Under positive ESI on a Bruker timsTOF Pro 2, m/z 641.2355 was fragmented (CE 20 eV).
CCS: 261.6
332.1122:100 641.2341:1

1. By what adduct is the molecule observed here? [2M+Na]+
2. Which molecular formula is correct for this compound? C16H15N5O2
3. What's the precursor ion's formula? C32H30N10NaO4+
4. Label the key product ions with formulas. 332.1122 C16H15N5NaO2+
